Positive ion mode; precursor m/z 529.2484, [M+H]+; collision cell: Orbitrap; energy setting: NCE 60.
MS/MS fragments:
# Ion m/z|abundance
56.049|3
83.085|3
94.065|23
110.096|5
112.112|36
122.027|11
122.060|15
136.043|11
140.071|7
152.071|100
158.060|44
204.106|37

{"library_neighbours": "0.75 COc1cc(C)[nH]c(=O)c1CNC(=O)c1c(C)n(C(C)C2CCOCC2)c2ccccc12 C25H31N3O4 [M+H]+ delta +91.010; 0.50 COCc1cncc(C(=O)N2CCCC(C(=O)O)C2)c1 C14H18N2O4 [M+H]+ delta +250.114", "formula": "C27H36N4O5S", "fragments": "204.106 C9H18NO2S+; 158.060 C10H8NO+; 152.071 C8H10NO2+", "class": "Indoles and derivatives / Indolecarboxylic acids and derivatives", "groups": "amide; methoxy; sulfonamide; benzene ring; pyridine; indole; piperidine", "smiles": "CCS(=O)(=O)N1CCC(C(C)n2c(C)c(C(=O)NCc3c(OC)cc(C)[nH]c3=O)c3ccccc32)CC1"}
